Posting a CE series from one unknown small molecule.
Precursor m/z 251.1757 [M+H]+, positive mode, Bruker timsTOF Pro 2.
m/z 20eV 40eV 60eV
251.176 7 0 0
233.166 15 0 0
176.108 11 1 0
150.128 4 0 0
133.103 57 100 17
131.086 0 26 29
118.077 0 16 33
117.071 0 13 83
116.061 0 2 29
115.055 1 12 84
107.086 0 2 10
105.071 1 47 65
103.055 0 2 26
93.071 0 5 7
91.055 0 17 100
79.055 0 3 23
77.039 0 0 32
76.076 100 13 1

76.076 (C3H10NO+) rules the low-energy spectrum, and 91.055 (C7H7+) rules the high-energy one.
Main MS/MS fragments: 233.166 C14H21N2O+, 176.108 C11H14NO+, 133.103 C10H13+, 131.086 C10H11+, 117.071 C9H9+, 115.055 C9H7+, 105.071 C8H9+, 103.055 C8H7+
MolecularFormula: C14H22N2O2
SMILES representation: Cc1ccc(CCNC(=O)NCC(C)O)c(C)c1
